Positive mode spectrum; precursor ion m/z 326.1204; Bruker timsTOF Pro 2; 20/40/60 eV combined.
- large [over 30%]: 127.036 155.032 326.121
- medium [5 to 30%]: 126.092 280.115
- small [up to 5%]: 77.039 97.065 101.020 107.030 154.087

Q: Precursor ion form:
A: [M+H]+
Q: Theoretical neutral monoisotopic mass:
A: 325.1126
Q: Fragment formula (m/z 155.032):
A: C8H5F2O+
Q: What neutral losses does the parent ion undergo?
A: CH2O2 (formic acid (or H2O + CO)) to 280.115
Q: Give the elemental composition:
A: C16H17F2NO4
Q: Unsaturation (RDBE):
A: 8
Q: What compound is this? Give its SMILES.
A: O=C(c1ccc(C(F)F)cc1)N1CC2COCCC2(C(=O)O)C1
